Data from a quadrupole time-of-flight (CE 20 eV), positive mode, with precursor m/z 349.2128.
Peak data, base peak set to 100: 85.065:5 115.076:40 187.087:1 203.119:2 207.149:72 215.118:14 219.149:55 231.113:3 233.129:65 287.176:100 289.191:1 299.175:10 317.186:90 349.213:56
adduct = [M+H]+
neutral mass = 348.2049
candidate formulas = C19H28N2O4 (+1.8 ppm), C18H33ClO4 (-3.5 ppm), C17H33FN2S2 (-4.0 ppm), C16H29F5O2 (-9.3 ppm); 30 CHNOPSFCl formulas within 10 ppm
formula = C19H28N2O4
precursor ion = C19H29N2O4+
rdbe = 7
smiles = COC1(C(=O)Nc2cc(NC(=O)C(C)(C)C)ccc2C)CCOCC1
name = N-[5-(2,2-dimethylpropanamido)-2-methylphenyl]-4-methoxyoxane-4-carboxamide
